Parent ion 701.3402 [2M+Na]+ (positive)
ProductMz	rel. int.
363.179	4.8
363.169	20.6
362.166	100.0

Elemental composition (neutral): C20H22FN3O
Instrument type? Bruker timsTOF Pro 2
CE: 40 eV
Collision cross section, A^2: 260.6
